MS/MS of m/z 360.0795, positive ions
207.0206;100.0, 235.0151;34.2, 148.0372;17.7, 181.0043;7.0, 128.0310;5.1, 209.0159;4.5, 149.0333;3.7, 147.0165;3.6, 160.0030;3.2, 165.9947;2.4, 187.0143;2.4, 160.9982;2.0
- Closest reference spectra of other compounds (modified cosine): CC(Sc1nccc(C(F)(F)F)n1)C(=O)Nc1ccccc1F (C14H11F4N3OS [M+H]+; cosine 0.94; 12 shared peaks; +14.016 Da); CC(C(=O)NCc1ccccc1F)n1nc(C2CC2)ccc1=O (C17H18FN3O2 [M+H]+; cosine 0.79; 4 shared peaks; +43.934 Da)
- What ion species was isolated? [M+H]+
- Assigned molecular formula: C15H13F4N3OS
- what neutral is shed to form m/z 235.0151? C7H8FN
- Contained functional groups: amide; thioether; benzene ring; pyrimidine; trifluoromethyl; aryl fluoride
- Compound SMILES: Cc1ccc(NC(=O)C(C)Sc2nccc(C(F)(F)F)n2)cc1F
- Instrument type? Bruker timsTOF Pro 2
- Energy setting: stepped 20/40/60 eV
- CCS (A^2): 179.8
